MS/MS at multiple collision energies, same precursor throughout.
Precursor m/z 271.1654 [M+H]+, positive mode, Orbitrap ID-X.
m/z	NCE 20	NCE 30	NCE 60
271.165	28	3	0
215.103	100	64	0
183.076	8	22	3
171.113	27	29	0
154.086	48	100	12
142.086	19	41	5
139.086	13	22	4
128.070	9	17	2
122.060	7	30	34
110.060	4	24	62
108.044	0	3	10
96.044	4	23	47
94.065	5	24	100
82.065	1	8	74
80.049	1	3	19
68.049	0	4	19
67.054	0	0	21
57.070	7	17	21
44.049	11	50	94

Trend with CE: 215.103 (C9H15N2O4+) dominant early, 94.065 (C6H8N+) dominant late.
{"fragments": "215.103 C9H15N2O4+; 183.076 C8H11N2O3+; 171.113 C8H15N2O2+; 154.086 C8H12NO2+; 142.086 C7H12NO2+; 139.086 C7H11N2O+; 128.070 C6H10NO2+; 122.060 C7H8NO+", "formula": "C13H22N2O4", "smiles": "COC(=O)C1CNCC12CN(C(=O)OC(C)(C)C)C2"}
